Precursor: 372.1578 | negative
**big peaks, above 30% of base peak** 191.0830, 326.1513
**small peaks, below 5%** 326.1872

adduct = [M+HCOO]-
candidate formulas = C11H21N9OS (+1.9 ppm), C18H21N3O3 (+4.0 ppm), C13H30ClN3S2 (+8.0 ppm); 35 CHNOPSFCl formulas within 10 ppm
formula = C18H21N3O3
fragments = 326.1513 C18H20N3O3-; 191.0830 C10H11N2O2-
neutral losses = CH2O2 (formic acid from the adduct) to 326.1513
groups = amide, alcohol, aniline nitrogen, benzene ring, pyridine
smiles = CN1CCOc2ccc(C(=O)NCC(CO)c3cccnc3)cc21
instrument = Bruker timsTOF Pro 2
collision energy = 20 eV
ccs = 191.4
